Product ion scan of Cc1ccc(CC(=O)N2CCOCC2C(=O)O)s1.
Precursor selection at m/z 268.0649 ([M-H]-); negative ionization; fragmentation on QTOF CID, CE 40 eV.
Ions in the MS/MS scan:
109.0106	164
111.0275	75
130.0506	999
137.0060	268
CCS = 175.7
